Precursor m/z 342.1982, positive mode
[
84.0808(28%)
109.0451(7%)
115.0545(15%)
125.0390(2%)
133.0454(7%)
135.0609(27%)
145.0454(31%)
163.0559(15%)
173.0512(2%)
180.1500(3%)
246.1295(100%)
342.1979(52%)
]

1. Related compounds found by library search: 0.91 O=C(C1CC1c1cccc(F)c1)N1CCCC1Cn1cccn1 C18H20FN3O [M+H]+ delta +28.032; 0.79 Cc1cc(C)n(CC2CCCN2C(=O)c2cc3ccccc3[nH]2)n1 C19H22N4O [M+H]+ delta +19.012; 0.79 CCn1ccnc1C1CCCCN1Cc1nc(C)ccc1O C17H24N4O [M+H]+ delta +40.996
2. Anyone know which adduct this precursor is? [M+H]+
3. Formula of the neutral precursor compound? C20H24FN3O
4. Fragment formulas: 246.1295 C15H17FNO+, 145.0454 C10H6F+, 135.0609 C9H8F+, 115.0545 C9H7+, 84.0808 C5H10N+
5. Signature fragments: 109.0451 = fluorobenzyl
6. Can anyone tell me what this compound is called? 1-({1-[2-(4-fluorophenyl)cyclopropanecarbonyl]pyrrolidin-2-yl}methyl)-3,5-dimethyl-1H-pyrazole
7. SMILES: Cc1cc(C)n(CC2CCCN2C(=O)C2CC2c2ccc(F)cc2)n1
8. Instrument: Bruker timsTOF Pro 2
9. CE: stepped 20/40/60 eV
10. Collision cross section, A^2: 188.1
